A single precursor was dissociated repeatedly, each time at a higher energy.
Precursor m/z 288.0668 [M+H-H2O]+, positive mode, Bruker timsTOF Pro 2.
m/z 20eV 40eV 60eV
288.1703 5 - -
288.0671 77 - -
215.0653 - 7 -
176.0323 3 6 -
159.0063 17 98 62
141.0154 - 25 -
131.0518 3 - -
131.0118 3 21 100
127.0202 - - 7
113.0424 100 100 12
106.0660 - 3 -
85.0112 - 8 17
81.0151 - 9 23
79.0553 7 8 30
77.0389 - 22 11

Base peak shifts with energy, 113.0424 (C6H9S+) first, then 131.0118 (C6H2F3+) at the top of the ramp.
{"formula": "C13H14F3NO2S", "smiles": "O=C(NCC1(O)CCSCC1)c1c(F)ccc(F)c1F"}
